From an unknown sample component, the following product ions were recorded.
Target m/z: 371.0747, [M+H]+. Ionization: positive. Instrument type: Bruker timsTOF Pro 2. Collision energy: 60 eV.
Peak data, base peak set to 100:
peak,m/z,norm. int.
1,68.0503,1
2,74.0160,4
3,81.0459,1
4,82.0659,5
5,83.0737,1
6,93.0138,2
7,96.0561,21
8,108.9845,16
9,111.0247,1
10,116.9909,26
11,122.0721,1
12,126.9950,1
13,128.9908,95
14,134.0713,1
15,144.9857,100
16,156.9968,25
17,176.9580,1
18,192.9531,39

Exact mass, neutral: 370.0667. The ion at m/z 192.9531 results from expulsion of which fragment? C9H14N4. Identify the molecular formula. C15H16ClFN4O2S. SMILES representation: O=S(=O)(c1ccc(Cl)cc1F)N1CCC(Nc2cccnn2)CC1.
